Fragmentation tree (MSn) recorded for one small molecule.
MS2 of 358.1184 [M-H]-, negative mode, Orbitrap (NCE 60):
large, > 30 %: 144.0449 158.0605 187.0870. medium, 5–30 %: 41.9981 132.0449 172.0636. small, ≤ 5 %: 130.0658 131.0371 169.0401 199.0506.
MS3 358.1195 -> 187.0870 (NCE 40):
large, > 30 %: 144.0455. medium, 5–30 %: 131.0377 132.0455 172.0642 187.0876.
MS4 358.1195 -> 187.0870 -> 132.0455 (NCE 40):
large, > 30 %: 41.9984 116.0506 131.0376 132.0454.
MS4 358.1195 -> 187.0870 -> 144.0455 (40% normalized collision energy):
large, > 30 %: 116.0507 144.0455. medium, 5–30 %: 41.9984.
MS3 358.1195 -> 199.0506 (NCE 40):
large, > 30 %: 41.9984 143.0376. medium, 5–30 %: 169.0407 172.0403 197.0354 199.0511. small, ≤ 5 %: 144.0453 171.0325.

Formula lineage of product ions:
C21H16N3O3- -(C10H5NO2)-> C11H11N2O- -(C3H5N)-> C8H6NO-
C21H16N3O3- -(C10H5NO2)-> C11H11N2O- -(C2H5N)-> C9H6NO-
C21H16N3O3- -(C10H9NO)-> C11H7N2O2-
Question: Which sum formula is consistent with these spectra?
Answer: C21H17N3O3
Question: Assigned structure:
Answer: O=c1[nH]cc(C(=O)N2CCC3(C2)C(=O)Nc2ccccc23)c2ccccc12
